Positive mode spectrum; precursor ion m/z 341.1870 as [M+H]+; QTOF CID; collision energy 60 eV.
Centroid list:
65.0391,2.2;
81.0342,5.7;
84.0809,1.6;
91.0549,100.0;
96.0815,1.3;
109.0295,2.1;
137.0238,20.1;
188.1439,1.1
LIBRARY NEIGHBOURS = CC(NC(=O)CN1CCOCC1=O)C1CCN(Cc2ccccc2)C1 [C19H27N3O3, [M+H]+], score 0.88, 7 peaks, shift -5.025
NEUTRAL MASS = 340.1787
CANDIDATE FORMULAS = C13H24N8OS (+1.0 ppm), C11H26FN6O3P (+2.7 ppm), C20H24N2O3 (+3.0 ppm), C13H29FN4OS2 (+8.9 ppm); 41 CHNOPSFCl formulas within 10 ppm
FORMULA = C20H24N2O3
PRECURSOR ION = C20H25N2O3+
FRAGMENTS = 137.0238 C7H5O3+; 91.0549 C7H7+; 81.0342 C5H5O+
SMILES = O=C(NCC1CCCN(Cc2ccccc2)C1)c1ccc(O)cc1O
